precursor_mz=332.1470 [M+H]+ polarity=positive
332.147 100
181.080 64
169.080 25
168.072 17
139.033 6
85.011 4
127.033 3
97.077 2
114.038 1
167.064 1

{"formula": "C14H25N3O2S2", "smiles": "CCC(C)CS(=O)(=O)NCCc1csc(N2CCCC2)n1", "instrument": "Bruker timsTOF Pro 2", "collision_energy": "stepped 20/40/60 eV", "ccs": "175.5"}
